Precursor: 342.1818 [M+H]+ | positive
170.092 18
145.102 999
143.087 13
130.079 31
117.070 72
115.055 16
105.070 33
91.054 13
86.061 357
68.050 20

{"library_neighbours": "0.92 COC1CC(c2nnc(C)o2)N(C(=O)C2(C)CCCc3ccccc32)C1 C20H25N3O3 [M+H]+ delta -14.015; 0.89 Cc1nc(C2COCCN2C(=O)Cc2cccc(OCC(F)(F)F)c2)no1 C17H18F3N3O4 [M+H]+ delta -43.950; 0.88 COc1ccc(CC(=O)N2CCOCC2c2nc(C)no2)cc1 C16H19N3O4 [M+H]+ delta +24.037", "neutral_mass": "341.1739", "formula": "C19H23N3O3", "fragments": "145.102 C11H13+; 130.079 C10H10+; 117.070 C9H9+; 105.070 C8H9+; 86.061 C4H8NO+", "smiles": "Cc1noc(C2CC(O)CN2C(=O)Cc2ccc3c(c2)CCCC3)n1", "instrument": "Bruker timsTOF Pro 2", "collision_energy": "40 eV", "ccs": "184.0"}
